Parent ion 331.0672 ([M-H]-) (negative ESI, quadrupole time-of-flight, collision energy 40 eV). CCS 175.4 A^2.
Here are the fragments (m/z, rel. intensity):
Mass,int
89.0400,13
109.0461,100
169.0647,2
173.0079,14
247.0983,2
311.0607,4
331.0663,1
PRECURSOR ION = C15H12FN4O2S-
FRAGMENTS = 311.0607 C15H11N4O2S-; 173.0079 C7H6FO2S-; 109.0461 C7H6F-; 89.0400 C7H5-
FORMULA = C15H13FN4O2S
RDBE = 11
SMILES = Cc1cccc(F)c1S(=O)(=O)Nc1cc(-c2ccncc2)n[nH]1
NAME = 2-fluoro-6-methyl-N-[3-(pyridin-4-yl)-1H-pyrazol-5-yl]benzene-1-sulfonamide
